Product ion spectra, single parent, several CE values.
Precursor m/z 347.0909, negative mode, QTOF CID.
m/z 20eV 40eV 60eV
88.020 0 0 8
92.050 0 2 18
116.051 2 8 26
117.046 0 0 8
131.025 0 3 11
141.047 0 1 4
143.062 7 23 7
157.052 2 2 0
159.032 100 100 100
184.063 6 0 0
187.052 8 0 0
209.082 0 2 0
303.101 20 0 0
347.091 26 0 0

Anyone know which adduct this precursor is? [M-H]-
What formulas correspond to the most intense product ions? 303.101 C16H11N6O-, 159.032 C7H3N4O-, 143.062 C9H7N2-
Assigned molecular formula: C17H12N6O3
Enter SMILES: [nH]1nnc2cc(NC(=O)c3cc(C(=O)O)nn3-c3ccccc3)ccc12
